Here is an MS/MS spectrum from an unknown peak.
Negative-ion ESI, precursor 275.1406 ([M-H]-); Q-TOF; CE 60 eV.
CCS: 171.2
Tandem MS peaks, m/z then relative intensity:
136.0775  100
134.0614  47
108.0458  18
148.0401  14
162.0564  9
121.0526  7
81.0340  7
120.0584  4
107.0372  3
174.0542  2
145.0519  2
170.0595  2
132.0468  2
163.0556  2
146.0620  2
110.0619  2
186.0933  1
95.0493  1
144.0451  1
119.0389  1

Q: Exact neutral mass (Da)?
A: 276.1474
Q: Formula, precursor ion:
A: C15H19N2O3-
Q: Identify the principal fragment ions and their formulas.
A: 162.0564 C9H8NO2-, 148.0401 C8H6NO2-, 136.0775 C8H10NO-, 134.0614 C8H8NO-, 108.0458 C6H6NO-
Q: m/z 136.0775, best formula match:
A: C8H10NO-
Q: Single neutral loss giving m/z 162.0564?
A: C6H11NO
Q: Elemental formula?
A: C15H20N2O3
Q: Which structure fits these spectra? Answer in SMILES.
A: Cc1ccc(NC(=O)C2CCCCC(=O)N2)c(C)c1O
